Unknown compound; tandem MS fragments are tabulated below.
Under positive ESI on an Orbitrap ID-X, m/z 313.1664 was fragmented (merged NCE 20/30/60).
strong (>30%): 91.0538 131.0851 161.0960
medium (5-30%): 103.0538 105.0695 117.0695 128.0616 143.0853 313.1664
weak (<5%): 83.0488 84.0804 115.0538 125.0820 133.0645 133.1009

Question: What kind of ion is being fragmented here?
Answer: [M+H]+
Question: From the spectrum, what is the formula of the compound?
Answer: C17H20N4O2
Question: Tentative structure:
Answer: c1cnn(C2CN(C(=O)C3(c4ccccc4)CCOCC3)C2)n1
